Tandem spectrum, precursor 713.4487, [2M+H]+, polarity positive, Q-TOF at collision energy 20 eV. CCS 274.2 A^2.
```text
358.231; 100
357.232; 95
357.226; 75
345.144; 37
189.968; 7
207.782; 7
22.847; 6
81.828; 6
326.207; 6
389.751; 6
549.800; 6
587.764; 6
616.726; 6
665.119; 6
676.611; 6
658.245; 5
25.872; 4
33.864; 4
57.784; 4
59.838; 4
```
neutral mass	356.2212
formula	C20H28N4O2
smiles	CCn1cc(C2CCN(C(=O)c3cccnc3OCC(C)C)CC2)cn1
